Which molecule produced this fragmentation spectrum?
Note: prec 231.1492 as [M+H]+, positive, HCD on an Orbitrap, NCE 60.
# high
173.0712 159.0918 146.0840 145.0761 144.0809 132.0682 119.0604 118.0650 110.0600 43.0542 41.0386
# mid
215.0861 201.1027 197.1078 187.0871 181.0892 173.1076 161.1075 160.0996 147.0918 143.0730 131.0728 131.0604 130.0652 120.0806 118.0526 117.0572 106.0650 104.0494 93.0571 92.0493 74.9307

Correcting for [M+H]+, the parent compound comes out at 231.1492 - 1.0073 = 230.1419 Da.
Got 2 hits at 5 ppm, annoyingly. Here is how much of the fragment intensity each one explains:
C14H18N2O 0.0 ppm, 96%
C11H19FN2O2 -4.9 ppm, 28%
Fragment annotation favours C14H18N2O, with a 0.0 ppm error and RDBE of 7.
Working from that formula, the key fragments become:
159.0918 C10H11N2+, loss of C4H8O
146.0840 C9H10N2+, loss of C5H9O
145.0761 C9H9N2+, loss of C5H10O
144.0809 C10H10N+, loss of C4H9NO
119.0604 C7H7N2+, loss of C7H12O
43.0542 C3H7+, loss of C11H12N2O
41.0386 C3H5+, loss of C11H14N2O
The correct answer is ibudilast, C14H18N2O, SMILES CC(C)C(=O)c1c(C(C)C)nn2ccccc12.
Class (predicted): Organoheterocyclic compounds > Pyrazolopyridines
